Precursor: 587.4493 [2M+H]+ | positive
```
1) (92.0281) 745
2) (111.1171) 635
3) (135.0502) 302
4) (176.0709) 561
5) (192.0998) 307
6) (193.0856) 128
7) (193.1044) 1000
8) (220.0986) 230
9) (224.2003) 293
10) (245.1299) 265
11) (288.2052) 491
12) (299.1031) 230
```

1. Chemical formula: C15H27N5O
2. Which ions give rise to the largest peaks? 224.2003 C14H26NO+, 111.1171 C8H15+
3. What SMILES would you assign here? CC(C)N(CCc1nn[nH]n1)C(=O)C1CCCCCCC1
4. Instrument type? Bruker timsTOF Pro 2
5. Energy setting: 60 eV
6. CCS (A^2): 253.8
